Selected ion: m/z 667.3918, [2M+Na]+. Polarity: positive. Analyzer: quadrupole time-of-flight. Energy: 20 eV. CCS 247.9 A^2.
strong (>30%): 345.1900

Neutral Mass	322.2005
Formula	C16H26N4O3
Precursor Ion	C32H52N8NaO6+
Fragments	345.1900 C16H26N4NaO3+
Rdbe	6
